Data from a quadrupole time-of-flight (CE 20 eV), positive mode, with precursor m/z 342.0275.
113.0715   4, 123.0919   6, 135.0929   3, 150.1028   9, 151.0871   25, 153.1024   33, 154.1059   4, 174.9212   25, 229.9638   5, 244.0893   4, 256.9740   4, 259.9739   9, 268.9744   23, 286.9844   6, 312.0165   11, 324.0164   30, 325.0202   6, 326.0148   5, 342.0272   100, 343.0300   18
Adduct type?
[M+H]+
State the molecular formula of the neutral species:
C13H16BrN3OS
NEUTRAL_LOSSES:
H2O (water) to 324.0164, CH2O (formaldehyde) to 312.0165
SMILES:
Cn1ccnc1C1OCCC1NCc1csc(Br)c1
